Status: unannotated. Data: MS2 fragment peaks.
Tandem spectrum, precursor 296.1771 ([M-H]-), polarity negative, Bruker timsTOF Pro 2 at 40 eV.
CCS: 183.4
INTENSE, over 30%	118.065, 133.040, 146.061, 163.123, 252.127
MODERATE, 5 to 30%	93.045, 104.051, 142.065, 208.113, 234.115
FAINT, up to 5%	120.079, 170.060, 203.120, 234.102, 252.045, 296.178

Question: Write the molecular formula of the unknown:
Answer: C18H23N3O
Question: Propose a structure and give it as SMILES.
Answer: Cc1cc(CN(C)C)ccc1NC(=O)CCc1ccncc1
Question: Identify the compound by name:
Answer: N-{4-[(dimethylamino)methyl]-2-methylphenyl}-3-(pyridin-4-yl)propanamide
